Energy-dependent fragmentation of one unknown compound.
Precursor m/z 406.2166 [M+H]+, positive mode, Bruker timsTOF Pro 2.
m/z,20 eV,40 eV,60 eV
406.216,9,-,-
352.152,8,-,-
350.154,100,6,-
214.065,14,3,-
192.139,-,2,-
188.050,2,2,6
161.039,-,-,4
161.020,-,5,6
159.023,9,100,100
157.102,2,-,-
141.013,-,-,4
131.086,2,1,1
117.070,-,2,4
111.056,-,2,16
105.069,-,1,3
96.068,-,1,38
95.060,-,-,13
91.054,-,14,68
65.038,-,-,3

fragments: 350.154 C17H24N3O3S+, 96.068 C5H8N2+, 95.060 C5H7N2+, 91.054 C7H7+
formula: C21H31N3O3S
smiles: c1(C)nn(C(C)(C)C)c(C)c1S(=O)(=O)N1CC(OCCCc2ccccc2)C1
